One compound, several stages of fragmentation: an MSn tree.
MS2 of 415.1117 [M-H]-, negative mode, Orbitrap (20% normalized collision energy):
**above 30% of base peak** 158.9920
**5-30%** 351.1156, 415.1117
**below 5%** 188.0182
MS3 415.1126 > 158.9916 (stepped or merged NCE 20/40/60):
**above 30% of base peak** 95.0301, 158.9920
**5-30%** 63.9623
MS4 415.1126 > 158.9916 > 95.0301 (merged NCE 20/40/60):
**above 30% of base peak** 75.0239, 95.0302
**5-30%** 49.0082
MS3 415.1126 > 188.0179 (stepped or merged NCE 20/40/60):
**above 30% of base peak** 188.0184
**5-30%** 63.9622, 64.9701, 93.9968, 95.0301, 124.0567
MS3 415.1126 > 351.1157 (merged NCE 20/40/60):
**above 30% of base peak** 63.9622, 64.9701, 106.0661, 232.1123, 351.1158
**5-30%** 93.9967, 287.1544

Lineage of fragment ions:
C21H20FN2O4S- -(C15H16N2O2)-> C6H4FO2S- -(O2S)-> C6H4F-
1. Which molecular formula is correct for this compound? C21H21FN2O4S
2. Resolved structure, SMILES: CN(C1CCc2c(CC(=O)O)c3ccccc3n2C1)S(=O)(=O)c1ccc(F)cc1
